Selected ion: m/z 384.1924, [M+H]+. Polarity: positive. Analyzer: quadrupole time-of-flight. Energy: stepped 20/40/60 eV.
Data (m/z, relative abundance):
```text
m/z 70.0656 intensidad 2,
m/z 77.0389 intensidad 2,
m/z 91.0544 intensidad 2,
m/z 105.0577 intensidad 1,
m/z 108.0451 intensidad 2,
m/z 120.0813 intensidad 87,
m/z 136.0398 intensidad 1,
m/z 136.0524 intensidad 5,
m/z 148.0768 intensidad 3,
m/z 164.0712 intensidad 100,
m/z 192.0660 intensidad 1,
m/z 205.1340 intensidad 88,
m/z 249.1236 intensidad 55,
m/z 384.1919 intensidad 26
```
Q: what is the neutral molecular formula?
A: C21H25N3O4
Q: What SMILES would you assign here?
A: CCN(CC(=O)Nc1ccc2c(c1)OCCO2)CC(=O)N(C)c1ccccc1
Q: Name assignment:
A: 2-({[(2,3-dihydro-1,4-benzodioxin-6-yl)carbamoyl]methyl}(ethyl)amino)-N-methyl-N-phenylacetamide
